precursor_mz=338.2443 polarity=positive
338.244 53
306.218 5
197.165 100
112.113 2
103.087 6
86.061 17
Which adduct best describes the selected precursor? [M+H]+
Which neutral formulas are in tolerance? C18H31N3O3 (+1.4 ppm), C12H32N7O2P (+4.5 ppm), C16H28FN7 (-5.9 ppm), C18H31F4N (-6.6 ppm), C16H30F3N3O (+8.7 ppm); 16 CHNOPSFCl formulas within 10 ppm
Predicted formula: C18H31N3O3
Give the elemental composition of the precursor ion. C18H32N3O3+
Propose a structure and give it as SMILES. COC1CCCC1NC(=O)N1CCN(C(C)=O)C2(CCCCC2)C1
Which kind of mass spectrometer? Bruker timsTOF Pro 2
Energy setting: 20 eV
CCS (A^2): 183.1
